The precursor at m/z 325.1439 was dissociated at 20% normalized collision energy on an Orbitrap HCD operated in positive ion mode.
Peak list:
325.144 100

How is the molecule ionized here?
[M+H]+
neutral_monoisotopic_mass:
324.1368
From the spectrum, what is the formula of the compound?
C13H20N6O2S
